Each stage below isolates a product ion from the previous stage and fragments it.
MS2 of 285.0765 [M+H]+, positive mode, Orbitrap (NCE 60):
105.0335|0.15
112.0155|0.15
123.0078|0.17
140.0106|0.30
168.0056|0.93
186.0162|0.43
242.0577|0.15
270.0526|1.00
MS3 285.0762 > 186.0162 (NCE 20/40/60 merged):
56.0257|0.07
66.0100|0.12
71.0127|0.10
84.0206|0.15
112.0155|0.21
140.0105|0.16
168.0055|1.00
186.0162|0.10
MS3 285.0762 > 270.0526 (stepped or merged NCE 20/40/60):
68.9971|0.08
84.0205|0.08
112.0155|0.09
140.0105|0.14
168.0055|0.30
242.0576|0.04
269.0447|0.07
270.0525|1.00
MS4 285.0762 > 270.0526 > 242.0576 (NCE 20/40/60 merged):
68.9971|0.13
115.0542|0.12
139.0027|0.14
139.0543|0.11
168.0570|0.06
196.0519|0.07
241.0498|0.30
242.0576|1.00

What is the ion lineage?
C16H13O5+ -(CH3)-> C15H10O5+ -(CO)-> C14H10O4+
Q: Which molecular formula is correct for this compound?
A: C16H12O5
Q: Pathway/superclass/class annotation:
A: Shikimates and Phenylpropanoids; Flavonoids; Flavones
Q: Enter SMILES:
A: COc1cc2oc(-c3ccccc3)cc(=O)c2c(O)c1O
Q: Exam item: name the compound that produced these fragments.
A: Negletein
